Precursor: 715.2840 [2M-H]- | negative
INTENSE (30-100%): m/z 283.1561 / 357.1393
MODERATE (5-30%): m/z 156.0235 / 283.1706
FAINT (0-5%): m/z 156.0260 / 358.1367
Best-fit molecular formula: C18H22N4O2S. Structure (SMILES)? CC(NC(=O)CSc1nc(N)cc(=O)[nH]1)c1ccc2c(c1)CCCC2. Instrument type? Bruker timsTOF Pro 2. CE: 40 eV. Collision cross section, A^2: 259.9.
